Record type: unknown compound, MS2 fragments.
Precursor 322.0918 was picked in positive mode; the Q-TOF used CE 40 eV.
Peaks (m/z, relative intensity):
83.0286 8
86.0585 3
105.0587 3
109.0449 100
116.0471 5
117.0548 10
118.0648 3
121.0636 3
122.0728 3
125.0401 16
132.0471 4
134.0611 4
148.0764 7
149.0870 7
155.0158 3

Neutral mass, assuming [M+H-CH3OH]+: 322.0918 + 31.0189 = 353.1107 Da.
84 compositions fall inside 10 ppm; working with C17H20FNO4S (+2.9 ppm; RDBE 8).
Top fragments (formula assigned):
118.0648 C8H8N+, loss of C8H9FO3S
109.0449 C7H6F+, loss of C9H11NO3S; fluorobenzyl
This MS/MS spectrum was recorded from COCC(NS(=O)(=O)c1cccc(C)c1F)c1cccc(OC)c1, which has the formula C17H20FNO4S.
